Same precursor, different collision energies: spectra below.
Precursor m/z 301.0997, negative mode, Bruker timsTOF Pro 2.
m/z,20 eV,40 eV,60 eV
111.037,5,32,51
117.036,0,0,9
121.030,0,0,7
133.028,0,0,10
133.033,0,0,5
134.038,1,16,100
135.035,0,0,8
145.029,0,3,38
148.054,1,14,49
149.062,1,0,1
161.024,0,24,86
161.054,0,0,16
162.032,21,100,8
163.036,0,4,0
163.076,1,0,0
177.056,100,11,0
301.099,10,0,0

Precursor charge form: [M-H]-
What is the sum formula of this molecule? C16H15FN2O3
SMILES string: COc1ccc2c(c1)CC(C(=O)Nc1ccc(F)cn1)CO2
